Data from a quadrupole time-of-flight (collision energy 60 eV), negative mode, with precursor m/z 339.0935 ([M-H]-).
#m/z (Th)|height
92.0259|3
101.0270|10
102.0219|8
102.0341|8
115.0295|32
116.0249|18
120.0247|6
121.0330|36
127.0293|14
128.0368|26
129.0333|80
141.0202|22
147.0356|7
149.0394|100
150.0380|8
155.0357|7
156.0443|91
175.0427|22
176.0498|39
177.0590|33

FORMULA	C14H17FN4O3S
SMILES	O=S(=O)(CC1CCCCO1)Nc1ccc(F)c(-c2nc[nH]n2)c1
NAME	N-[4-fluoro-3-(1H-1,2,4-triazol-3-yl)phenyl]-1-(oxan-2-yl)methanesulfonamide
